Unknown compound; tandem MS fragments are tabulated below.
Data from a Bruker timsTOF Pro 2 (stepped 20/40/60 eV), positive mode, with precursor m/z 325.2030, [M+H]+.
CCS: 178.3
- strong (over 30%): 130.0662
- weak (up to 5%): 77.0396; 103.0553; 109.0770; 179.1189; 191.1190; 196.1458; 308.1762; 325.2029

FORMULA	C19H24N4O
SMILES	c1(CNC2CCCOC2c2cnn(CC)c2)cccc2cc[nH]c12
